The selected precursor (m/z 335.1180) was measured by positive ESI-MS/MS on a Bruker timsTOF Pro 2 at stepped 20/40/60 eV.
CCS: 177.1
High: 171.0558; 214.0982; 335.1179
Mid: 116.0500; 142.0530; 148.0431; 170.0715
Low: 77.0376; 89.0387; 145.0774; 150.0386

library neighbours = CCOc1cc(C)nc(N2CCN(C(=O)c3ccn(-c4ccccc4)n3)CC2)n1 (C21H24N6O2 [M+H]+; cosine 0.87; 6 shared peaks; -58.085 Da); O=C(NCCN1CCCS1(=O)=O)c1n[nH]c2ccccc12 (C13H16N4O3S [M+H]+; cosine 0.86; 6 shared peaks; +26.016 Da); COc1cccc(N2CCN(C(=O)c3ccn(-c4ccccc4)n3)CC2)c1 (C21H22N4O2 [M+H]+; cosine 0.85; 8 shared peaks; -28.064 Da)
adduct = [M+H]+
neutral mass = 334.1100
candidate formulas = C10H21F2N2O6P (+0.6 ppm), C10H22O12 (-1.2 ppm), C15H18N4O3S (+2.3 ppm), C19H20ClFO2 (-8.6 ppm), C13H17F3N4OS (+9.6 ppm); 79 CHNOPSFCl formulas within 10 ppm
formula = C15H18N4O3S
fragments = 214.0982 C12H12N3O+, 171.0558 C10H7N2O+, 170.0715 C10H8N3+
smiles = O=C(NCCN1CCCS1(=O)=O)c1ccn(-c2ccccc2)n1
